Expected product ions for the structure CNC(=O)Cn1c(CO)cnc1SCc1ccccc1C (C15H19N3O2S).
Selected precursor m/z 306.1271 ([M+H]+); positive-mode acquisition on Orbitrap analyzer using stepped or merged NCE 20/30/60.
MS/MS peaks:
105.070 (100), 306.128 (23), 72.080 (11), 261.070 (10), 184.054 (9), 79.054 (7), 103.054 (4), 275.085 (4), 153.012 (3), 245.074 (3), 125.017 (3), 219.059 (3)
